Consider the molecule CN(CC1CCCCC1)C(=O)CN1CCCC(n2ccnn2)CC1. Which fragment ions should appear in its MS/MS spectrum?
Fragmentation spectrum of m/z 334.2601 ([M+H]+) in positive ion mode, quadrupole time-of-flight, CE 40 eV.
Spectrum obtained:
mass/charge	int %	assignment
81.071	4	C6H9+
82.066	12	C5H8N+
97.077	6	C5H9N2+
110.097	100	C7H12N+
112.113	14	C7H14N+
138.092	8	C8H12NO+
140.144	45	C9H18N+
179.130	5	C9H15N4+
211.181	42	C12H23N2O+
237.197	34	C14H25N2O+
265.228	66	C16H29N2O+
